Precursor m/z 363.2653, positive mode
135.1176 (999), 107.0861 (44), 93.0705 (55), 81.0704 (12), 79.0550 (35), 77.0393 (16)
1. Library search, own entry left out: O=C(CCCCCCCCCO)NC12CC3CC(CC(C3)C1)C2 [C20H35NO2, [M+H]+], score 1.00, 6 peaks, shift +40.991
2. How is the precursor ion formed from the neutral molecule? [M+H]+
3. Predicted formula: C21H34N2O3
4. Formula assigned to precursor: C21H35N2O3+
5. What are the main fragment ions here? 135.1176 C10H15+; 107.0861 C8H11+; 93.0705 C7H9+
6. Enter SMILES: CCC(COC)NC(=O)C1CCCN1C(=O)C12CC3CC(CC(C3)C1)C2
7. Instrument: Bruker timsTOF Pro 2
8. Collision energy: 60 eV
9. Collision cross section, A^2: 194.0
